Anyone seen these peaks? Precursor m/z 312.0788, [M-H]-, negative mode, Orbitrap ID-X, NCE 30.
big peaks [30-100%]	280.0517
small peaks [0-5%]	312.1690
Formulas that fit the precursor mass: C13H17Cl2N5 (-0.1 ppm), C16H12FN3O3 (-0.6 ppm), C9H18ClFN5O2P (-3.2 ppm), C11H15F4N3OS (-3.6 ppm), C12H21Cl2NO4 (+4.2 ppm); 28 CHNOPSFCl formulas within 5 ppm. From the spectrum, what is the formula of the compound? C16H12FN3O3. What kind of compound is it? Benzophenones. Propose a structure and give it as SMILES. c1cc(C(=O)c2ccc(F)cc2)cc2[nH]c(NC(=O)OC)nc12. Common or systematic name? Flubendazole.
